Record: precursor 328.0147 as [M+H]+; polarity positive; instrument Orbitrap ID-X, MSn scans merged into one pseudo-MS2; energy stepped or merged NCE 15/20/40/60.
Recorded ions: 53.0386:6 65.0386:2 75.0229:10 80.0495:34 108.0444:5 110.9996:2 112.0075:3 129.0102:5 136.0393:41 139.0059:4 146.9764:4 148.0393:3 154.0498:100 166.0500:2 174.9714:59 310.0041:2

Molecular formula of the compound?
C14H11Cl2NO4
What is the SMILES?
O=C(O)c1ccc(NCc2cc(Cl)cc(Cl)c2O)cc1O
